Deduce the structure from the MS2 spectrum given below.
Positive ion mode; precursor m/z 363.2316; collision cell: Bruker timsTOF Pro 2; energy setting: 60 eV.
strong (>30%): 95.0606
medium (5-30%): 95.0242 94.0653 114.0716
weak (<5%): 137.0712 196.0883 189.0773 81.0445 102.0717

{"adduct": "[M+H]+", "neutral_mass": "362.2230", "precursor_ion": "C18H28FN6O+", "fragments": "114.0716 C6H9FN+; 95.0606 C5H7N2+; 95.0242 C4H3N2O+; 94.0653 C6H8N+", "formula": "C18H27FN6O", "rdbe": "8", "groups": "amide; tertiary amine; pyrrolidine; imidazole; pyrazole", "smiles": "FC1CC(CN(C)C(=O)c2ccnn2C(C)C)N(Cc2nccn2C)C1"}
